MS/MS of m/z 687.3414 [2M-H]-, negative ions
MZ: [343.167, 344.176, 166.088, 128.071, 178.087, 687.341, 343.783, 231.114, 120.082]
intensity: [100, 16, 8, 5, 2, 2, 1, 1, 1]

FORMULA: C19H24N2O4
FRAGMENTS: 343.167 C19H23N2O4-, 166.088 C9H12NO2-, 128.071 C6H10NO2-
SMILES: Cc1cccc(N2CC(C(=O)NC3(C(=O)O)CCCC3)CC2=O)c1C
INSTRUMENT: Bruker timsTOF Pro 2
COLLISION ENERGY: stepped 20/40/60 eV
CCS: 267.3
